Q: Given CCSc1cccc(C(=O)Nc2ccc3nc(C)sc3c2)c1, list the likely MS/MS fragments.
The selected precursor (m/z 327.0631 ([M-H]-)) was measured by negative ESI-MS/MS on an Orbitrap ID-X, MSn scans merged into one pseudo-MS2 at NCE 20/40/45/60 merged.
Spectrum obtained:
msms = [
    (96.004, 28),
    (108.003, 68, "C6H4S-"),
    (110.991, 46),
    (123.998, 33),
    (189.012, 37, "C9H5N2OS-"),
    (297.015, 24, "C15H9N2OS2-"),
    (298.022, 21, "C15H10N2OS2-"),
    (327.062, 100, "C17H15N2OS2-")
]
